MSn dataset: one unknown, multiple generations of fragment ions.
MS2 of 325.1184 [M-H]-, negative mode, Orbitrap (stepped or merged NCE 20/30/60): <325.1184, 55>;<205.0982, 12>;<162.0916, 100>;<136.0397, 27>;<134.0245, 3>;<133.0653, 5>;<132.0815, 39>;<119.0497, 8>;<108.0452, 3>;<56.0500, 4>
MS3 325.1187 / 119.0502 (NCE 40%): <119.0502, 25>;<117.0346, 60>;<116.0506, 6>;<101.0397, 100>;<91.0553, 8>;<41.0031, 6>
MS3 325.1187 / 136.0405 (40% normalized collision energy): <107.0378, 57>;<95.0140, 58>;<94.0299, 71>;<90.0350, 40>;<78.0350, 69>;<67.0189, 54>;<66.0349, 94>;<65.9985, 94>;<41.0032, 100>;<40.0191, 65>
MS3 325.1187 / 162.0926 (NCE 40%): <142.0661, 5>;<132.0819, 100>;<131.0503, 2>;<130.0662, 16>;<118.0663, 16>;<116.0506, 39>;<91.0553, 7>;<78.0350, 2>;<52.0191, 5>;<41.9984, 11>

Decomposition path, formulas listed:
C18H17N2O4-, minus C10H10N2O3 gives C8H7O-
C18H17N2O4-, minus C11H11NO2 gives C7H6NO2-
C18H17N2O4-, minus C8H5NO3 gives C10H12NO-
1. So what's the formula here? C18H18N2O4
2. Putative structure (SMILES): O=C(Nc1ccc2c(c1)OCO2)N1CCOC(c2ccccc2)C1
